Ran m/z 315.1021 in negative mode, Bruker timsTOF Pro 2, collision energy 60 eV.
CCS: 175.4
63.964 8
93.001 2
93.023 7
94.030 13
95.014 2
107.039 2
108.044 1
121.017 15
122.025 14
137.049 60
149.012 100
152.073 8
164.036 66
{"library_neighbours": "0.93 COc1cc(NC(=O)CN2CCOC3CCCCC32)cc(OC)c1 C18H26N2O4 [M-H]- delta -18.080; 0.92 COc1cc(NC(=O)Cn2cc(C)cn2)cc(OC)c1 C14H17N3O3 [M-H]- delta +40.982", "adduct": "[M-H]-", "neutral_mass": "316.1093", "formula": "C13H20N2O5S", "fragments": "164.036 C8H6NO3-, 152.073 C8H10NO2-, 137.049 C7H7NO2-", "smiles": "CCS(=O)(=O)N(C)CC(=O)Nc1cc(OC)cc(OC)c1", "name": "N-(3,5-dimethoxyphenyl)-2-(N-methylethanesulfonamido)acetamide"}
